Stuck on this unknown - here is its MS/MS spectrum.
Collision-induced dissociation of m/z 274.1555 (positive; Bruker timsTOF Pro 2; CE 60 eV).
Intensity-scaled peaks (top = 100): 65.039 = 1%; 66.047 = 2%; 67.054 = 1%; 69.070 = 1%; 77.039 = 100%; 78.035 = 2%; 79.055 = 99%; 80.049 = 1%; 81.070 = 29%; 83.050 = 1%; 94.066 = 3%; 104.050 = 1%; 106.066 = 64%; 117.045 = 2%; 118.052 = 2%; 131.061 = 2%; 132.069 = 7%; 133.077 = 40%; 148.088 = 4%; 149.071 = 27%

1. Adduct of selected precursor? [M+H]+
2. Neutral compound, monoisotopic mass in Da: 273.1477
3. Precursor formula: C15H20N3O2+
4. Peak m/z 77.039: C6H5+
5. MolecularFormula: C15H19N3O2
6. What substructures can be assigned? pyridine
7. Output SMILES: Cc1cc(C)nc(-c2noc(C3CCCOCC3)n2)c1
